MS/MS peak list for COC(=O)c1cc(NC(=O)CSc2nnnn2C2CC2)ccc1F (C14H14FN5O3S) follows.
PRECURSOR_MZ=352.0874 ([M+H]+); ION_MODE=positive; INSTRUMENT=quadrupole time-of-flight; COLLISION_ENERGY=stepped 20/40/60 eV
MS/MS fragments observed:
[140.9811 : 35, 164.0149 : 40, 167.9920 : 50, 183.0255 : 39, 200.0180 : 69, 210.0023 : 37, 237.0131 : 37, 320.0617 : 100]
